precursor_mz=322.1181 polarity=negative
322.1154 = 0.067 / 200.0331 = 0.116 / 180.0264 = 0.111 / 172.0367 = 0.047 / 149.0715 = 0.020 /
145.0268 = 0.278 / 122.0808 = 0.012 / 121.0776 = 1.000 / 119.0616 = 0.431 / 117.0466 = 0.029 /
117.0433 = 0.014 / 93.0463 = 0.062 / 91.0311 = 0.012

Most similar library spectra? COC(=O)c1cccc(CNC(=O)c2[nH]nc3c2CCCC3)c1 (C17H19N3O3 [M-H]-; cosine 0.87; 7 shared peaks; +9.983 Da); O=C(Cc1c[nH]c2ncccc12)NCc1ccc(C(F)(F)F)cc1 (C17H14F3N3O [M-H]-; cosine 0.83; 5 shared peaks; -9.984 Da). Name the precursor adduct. [M-H]-. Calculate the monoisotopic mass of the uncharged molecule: 323.1245. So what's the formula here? C16H16F3N3O. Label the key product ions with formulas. 145.0268 C7H4F3-; 121.0776 C7H9N2-; 119.0616 C7H7N2-. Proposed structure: O=C(NCc1ccc(C(F)(F)F)cc1)c1[nH]nc2c1CCCC2. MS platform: Bruker timsTOF Pro 2. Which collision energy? 40 eV. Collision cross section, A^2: 179.4.
